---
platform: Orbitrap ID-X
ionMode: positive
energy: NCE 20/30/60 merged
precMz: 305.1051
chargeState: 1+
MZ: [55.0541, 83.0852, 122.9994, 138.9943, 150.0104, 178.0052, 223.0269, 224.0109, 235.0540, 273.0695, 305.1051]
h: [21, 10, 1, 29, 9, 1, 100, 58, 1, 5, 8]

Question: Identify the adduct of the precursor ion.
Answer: [M+H]+
Question: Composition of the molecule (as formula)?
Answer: C16H17ClN2O2
Question: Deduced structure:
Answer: O=C(NC1CCCCC1)c1cc(-c2ccccc2Cl)on1
